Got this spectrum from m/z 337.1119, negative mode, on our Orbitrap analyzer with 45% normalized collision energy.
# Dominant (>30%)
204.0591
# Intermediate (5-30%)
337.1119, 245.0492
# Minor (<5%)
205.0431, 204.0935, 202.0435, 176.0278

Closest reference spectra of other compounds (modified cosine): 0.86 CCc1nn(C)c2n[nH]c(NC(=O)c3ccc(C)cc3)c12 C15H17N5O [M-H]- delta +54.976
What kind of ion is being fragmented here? [M-H]-
Formula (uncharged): C18H18N4OS
What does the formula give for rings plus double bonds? 12
Proposed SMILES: Cc1ccccc1C(=O)NNc1ncnc2sc3c(c12)CCCC3
